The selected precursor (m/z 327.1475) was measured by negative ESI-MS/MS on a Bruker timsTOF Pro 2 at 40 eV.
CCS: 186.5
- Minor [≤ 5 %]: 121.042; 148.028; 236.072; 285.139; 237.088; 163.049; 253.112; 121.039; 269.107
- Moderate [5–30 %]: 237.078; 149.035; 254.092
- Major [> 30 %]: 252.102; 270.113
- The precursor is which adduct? [M-H]-
- Neutral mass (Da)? 328.1535
- What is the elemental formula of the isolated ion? C17H19N4O3-
- Give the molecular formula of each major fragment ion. 121.042 C6H5N2O-
- Which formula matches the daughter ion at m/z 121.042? C6H5N2O-
- From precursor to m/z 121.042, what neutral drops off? C11H14N2O2
- Which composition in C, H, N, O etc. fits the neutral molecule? C17H20N4O3
- Number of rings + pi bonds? 10
- Groups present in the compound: amide; methoxy; aniline nitrogen; benzene ring; pyridine
- Chemical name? 6-(dimethylamino)-N-(2-acetamido-5-methoxyphenyl)pyridine-3-carboxamide
- Give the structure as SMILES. CN(C)c1ccc(C(=O)Nc2cc(OC)ccc2NC(C)=O)cn1
